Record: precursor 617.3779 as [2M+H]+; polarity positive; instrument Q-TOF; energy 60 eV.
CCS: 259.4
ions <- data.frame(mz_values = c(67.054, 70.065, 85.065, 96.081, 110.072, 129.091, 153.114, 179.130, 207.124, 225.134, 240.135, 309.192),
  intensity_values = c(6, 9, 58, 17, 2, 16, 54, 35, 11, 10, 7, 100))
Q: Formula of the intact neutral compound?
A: C15H24N4O3
Q: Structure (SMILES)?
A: C(C)(OCC1CCCO1)C(=O)Nc1ccn(C2CCNC2)n1
